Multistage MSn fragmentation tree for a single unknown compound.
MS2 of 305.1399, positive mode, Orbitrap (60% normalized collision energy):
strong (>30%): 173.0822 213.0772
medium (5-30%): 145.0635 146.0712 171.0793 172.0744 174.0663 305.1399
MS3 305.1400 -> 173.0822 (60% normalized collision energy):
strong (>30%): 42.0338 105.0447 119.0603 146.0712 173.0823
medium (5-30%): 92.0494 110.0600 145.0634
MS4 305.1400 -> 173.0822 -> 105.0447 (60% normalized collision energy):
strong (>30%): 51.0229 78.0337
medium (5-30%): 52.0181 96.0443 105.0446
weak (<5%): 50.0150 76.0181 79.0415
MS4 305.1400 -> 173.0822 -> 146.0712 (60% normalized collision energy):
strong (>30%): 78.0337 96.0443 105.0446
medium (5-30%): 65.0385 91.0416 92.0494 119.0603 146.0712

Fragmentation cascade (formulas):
C18H17N4O+ -(C9H8O)-> C9H9N4+ -(CHN)-> C8H8N3+
Q: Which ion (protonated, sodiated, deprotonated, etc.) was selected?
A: [M+H]+
Q: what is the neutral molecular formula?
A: C18H16N4O
Q: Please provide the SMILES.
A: O=C(CCc1ccccc1)Nc1cnc(-c2cccnc2)nc1
Q: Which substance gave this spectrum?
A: 3-PHENYL-N-[2-(PYRIDIN-3-YL)PYRIMIDIN-5-YL]PROPANAMIDE
